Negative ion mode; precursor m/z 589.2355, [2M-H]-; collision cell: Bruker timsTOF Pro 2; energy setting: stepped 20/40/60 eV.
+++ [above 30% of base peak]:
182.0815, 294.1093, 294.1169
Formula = C15H18FNO4
Fragments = 182.0815 C9H12NO3-
Groups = carboxylic acid, amide, benzene ring, pyrrolidine, aryl fluoride
Smiles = C(COc1ccc(F)cc1)CC(=O)N1CCC(C(=O)O)C1
